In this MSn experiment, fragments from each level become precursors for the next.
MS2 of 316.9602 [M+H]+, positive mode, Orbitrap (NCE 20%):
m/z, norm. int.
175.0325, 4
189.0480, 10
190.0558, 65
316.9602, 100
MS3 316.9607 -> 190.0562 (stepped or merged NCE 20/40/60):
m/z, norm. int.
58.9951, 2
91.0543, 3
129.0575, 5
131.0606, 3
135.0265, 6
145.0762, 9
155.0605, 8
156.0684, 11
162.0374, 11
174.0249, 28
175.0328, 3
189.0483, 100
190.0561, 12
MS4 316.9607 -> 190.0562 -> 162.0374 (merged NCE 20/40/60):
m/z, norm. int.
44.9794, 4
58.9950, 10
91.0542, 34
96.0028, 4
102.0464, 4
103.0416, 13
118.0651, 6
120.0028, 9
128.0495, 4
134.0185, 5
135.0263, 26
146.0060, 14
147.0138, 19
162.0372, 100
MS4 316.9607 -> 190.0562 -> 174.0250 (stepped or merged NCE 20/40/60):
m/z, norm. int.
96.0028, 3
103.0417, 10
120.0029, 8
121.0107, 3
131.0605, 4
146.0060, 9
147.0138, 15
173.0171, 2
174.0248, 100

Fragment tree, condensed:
C10H10IN2S+ -(I)-> C10H10N2S+ -(CH2N)-> C9H8NS+
C10H10IN2S+ -(I)-> C10H10N2S+ -(CH4)-> C9H6N2S+
1. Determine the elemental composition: C10H9IN2S
2. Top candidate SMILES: Cc1sc(C)c(-c2ccncn2)c1I
